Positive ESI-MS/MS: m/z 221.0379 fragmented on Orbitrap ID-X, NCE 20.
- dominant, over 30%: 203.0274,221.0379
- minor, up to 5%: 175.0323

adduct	[M+H]+
formula	C10H8N2O2S
fragments	203.0274 C10H7N2OS+
rdbe	8
smiles	Nc1nc(C(=O)O)c(-c2ccccc2)s1
